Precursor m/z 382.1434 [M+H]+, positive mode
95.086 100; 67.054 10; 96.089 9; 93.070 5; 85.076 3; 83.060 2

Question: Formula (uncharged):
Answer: C17H23N3O5S
Question: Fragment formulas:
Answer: 95.086 C7H11+, 93.070 C7H9+, 85.076 C4H9N2+, 67.054 C5H7+
Question: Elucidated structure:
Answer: NC(=O)c1ccc(S(=O)(=O)N2CCN(C(=O)C3CC4CCC3C4)CC2)o1
Question: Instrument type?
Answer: Bruker timsTOF Pro 2
Question: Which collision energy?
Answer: 60 eV
Question: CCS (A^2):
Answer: 181.9
